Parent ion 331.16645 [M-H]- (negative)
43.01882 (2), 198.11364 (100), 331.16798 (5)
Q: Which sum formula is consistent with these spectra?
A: C18H24N2O4
Q: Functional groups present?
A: carboxylic acid; amide; pyridine; piperidine
Q: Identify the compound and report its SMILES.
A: Cc1ccncc1CC(=O)N1CCC(C2CCC(C(=O)O)O2)CC1
Q: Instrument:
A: Orbitrap ID-X, MSn scans merged into one pseudo-MS2
Q: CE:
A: merged NCE 20/30/40/60
